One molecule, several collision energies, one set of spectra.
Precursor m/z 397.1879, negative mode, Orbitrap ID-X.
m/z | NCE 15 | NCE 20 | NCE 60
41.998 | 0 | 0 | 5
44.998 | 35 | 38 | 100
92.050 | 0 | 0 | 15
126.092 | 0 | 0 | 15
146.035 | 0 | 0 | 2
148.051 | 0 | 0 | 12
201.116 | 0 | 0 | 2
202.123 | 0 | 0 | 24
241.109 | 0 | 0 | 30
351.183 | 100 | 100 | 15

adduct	[M+HCOO]-
fragments	351.183 C20H23N4O2-; 241.109 C13H13N4O-; 202.123 C13H16NO-; 148.051 C7H6N3O-; 126.092 C7H12NO-; 92.050 C6H6N-
formula	C20H24N4O2
smiles	O=C(Nc1cc2n(n1)CCC2)c1cccc(NC(=O)C2CCCCC2)c1
